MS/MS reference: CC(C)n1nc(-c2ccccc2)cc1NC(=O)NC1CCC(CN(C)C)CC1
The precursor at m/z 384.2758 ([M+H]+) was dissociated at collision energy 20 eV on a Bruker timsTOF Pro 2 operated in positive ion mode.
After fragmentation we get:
picco 112.1131: 6; picco 157.1709: 36; picco 183.1499: 7; picco 186.0673: 4; picco 202.1347: 11; picco 228.1140: 100; picco 342.2285: 2; picco 384.2764: 37
